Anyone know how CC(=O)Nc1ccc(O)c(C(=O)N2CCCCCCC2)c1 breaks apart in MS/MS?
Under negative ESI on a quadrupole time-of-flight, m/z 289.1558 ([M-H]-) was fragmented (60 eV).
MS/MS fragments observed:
strong (>30%): 107.0384 [C6H5NO-] 134.0249 [C7H4NO2-]
medium (5-30%): 78.0354 [C5H4N-] 106.0303 [C6H4NO-] 120.0450 [C7H6NO-] 121.0526 [C7H7NO-] 149.0478 [C8H7NO2-] 150.0569 [C8H8NO2-]
CCS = 173.4
